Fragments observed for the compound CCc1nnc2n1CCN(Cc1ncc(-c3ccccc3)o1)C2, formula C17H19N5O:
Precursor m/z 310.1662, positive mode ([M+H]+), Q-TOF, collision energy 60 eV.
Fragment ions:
#ProductMz | Abund
77.0394 | 20
96.0569 | 3
97.0640 | 3
98.0723 | 3
102.0467 | 2
103.0547 | 100
105.0341 | 13
110.0718 | 4
121.0767 | 2
124.0875 | 19
135.0920 | 3
136.0873 | 3
137.0831 | 7
151.0983 | 9
